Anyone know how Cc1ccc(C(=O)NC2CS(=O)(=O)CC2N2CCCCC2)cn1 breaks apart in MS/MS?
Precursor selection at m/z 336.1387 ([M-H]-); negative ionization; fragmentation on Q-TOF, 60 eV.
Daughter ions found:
• 63.9631 , 95 "O2S-"
• 78.9871 , 21 "CH3O2S-"
• 92.0513 , 1000 "C6H6N-"
• 134.0618 , 23 "C8H8NO-"
• 134.0659 , 50 "C5H12NOS-"
• 161.0706 , 78 "C9H9N2O-"
• 161.0749 , 38 "C6H13N2OS-"
CCS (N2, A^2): 182.9
